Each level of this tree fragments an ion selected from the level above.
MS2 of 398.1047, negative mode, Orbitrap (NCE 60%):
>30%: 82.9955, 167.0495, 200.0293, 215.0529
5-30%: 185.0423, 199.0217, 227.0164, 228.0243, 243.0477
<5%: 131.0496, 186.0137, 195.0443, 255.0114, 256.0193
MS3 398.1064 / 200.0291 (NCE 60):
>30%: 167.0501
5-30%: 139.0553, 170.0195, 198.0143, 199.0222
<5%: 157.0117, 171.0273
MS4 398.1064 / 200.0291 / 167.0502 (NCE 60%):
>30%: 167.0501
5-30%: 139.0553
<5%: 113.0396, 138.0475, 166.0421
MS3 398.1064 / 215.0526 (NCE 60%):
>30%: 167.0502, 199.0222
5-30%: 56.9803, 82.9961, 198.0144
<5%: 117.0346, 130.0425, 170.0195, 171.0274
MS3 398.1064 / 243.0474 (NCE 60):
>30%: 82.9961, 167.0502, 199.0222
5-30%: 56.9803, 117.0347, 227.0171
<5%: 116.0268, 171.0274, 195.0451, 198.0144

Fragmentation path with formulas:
C21H20NO5S-, minus C8H9NO4 gives C13H11OS-
C21H20NO5S-, minus C7H9NO3 gives C14H11O2S-
Question: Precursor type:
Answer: [M-H]-
Question: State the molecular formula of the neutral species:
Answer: C21H21NO5S
Question: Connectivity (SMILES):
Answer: COc1cccc(C2C(C(=O)c3cccs3)=C(O)C(=O)N2CC2CCCO2)c1
